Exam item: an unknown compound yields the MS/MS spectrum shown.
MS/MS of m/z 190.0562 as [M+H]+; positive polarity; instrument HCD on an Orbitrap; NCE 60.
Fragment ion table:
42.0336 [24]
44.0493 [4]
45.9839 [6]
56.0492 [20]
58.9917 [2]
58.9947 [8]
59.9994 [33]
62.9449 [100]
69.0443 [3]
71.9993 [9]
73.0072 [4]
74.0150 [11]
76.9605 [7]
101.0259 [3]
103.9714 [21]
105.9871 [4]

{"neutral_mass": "189.0490", "precursor_ion": "C6H13N3PS+", "fragments": "103.9714 C2H3NPS+, 44.0493 C2H6N+, 42.0336 C2H4N+", "formula": "C6H12N3PS", "rdbe": "3", "class": "Organic thiophosphoric acids and derivatives", "smiles": "S=P(N1CC1)(N1CC1)N1CC1", "name": "thiotepa"}
